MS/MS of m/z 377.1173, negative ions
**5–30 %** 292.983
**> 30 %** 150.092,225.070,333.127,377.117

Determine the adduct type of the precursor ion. [M-H]-. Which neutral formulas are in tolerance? C18H22N2O5S (-1.0 ppm), C19H23FN2OS2 (+2.6 ppm), C11H25ClFN4O5P (+2.8 ppm), C11H28ClN4O4PS (-3.1 ppm), C11H19FN8O4S (+3.1 ppm); 67 CHNOPSFCl formulas within 5 ppm. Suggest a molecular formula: C18H22N2O5S. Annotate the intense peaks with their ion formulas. 333.127 C17H21N2O3S-; 225.070 C10H13N2O2S-; 150.092 C9H12NO-. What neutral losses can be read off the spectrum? CO2 (carbon dioxide) to 333.127. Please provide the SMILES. CC1=C(C(=O)N2CCN(S(=O)(=O)c3ccc(C(=O)O)cc3)CC2)CCC1. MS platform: Orbitrap ID-X. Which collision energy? NCE 20.
